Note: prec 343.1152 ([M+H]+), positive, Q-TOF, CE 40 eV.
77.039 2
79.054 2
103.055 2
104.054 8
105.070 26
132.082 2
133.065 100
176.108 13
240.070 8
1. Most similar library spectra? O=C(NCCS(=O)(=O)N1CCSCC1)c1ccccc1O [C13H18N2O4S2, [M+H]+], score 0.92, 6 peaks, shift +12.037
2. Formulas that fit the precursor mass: C15H22N2O3S2 (+2.2 ppm), C20H16F2O3 (+3.4 ppm), C7H18F4N6O3S (-5.3 ppm); 85 CHNOPSFCl formulas within 10 ppm
3. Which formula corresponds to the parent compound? C15H22N2O3S2
4. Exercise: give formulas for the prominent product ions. 240.070 C11H14NO3S+, 176.108 C11H14NO+, 133.065 C9H9O+, 105.070 C8H9+, 104.054 C4H10NS+
5. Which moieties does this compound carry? amide; sulfonamide; thioether; benzene ring
6. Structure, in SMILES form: Cc1cc(C)cc(C(=O)NCCS(=O)(=O)N2CCSCC2)c1
